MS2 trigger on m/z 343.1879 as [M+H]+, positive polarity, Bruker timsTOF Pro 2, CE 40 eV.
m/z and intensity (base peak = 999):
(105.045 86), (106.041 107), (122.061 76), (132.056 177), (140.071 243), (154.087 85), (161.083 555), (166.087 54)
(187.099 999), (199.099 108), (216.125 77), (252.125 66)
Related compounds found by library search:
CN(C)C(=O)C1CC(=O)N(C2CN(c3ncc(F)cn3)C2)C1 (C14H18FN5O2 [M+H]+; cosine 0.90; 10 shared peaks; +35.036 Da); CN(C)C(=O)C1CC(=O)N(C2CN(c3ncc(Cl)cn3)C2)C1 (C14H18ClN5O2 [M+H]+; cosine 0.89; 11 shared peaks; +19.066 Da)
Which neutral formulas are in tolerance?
C17H22N6O2 (+0.6 ppm), C12H25F3N6S (-2.1 ppm), C22H24F2O (+3.2 ppm), C17H24F6 (+7.0 ppm); 43 CHNOPSFCl formulas within 10 ppm
What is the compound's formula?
C17H22N6O2
Annotated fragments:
199.099 C11H11N4+; 187.099 C10H11N4+; 161.083 C8H9N4+; 140.071 C7H10NO2+; 132.056 C7H6N3+
Resolved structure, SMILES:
CCc1nc(C#N)cc(N2CC(N3CC(C(=O)N(C)C)CC3=O)C2)n1
